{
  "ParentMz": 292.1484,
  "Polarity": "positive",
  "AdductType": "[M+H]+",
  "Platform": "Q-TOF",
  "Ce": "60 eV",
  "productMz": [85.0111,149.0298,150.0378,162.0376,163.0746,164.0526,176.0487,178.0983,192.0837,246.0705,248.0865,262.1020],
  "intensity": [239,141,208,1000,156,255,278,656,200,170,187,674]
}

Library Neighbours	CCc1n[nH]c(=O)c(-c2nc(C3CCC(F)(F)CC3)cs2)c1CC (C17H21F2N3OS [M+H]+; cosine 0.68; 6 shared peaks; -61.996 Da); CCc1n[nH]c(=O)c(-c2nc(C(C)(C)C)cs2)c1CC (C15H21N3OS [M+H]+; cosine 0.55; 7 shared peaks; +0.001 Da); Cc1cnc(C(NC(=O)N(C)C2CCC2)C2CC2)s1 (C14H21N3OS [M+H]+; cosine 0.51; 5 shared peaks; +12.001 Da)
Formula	C15H21N3OS
Fragments	262.1020 C13H16N3OS+; 248.0865 C12H14N3OS+
Smiles	CCc1n[nH]c(=O)c(-c2nc(C(C)CC)cs2)c1CC
